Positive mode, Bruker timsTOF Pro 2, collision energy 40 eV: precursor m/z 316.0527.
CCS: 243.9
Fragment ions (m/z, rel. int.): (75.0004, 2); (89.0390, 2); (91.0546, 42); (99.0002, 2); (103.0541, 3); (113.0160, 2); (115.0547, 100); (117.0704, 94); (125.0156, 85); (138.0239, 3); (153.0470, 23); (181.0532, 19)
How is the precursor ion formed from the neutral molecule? [M+H]+. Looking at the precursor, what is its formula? C12H15ClN3O3S+. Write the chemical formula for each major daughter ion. 153.0470 C9H10Cl+, 125.0156 C7H6Cl+, 117.0704 C9H9+, 115.0547 C9H7+, 91.0546 C7H7+. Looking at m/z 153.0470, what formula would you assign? C9H10Cl+. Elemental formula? C12H14ClN3O3S. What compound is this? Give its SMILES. Cc1nnc(NS(=O)(=O)c2cc(C(C)C)ccc2Cl)o1. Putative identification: 2-chloro-N-(5-methyl-1,3,4-oxadiazol-2-yl)-5-(propan-2-yl)benzene-1-sulfonamide.
